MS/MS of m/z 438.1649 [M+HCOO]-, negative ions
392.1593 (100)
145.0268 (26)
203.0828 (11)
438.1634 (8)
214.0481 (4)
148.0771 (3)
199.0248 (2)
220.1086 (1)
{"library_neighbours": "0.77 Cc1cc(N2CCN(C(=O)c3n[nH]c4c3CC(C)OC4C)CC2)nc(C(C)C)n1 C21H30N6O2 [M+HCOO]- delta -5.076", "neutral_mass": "393.1664", "formula": "C20H22F3N3O2", "fragments": "392.1593 C20H21F3N3O2-; 203.0828 C11H11N2O2-; 145.0268 C7H4F3-", "neutral_losses": "CH2O2 (formic acid from the adduct) to 392.1593", "smiles": "CC(NC(=O)NCc1ccc(C(=O)N(C)C)cc1)c1ccc(C(F)(F)F)cc1", "instrument": "Bruker timsTOF Pro 2", "collision_energy": "stepped 20/40/60 eV", "ccs": "204.8"}
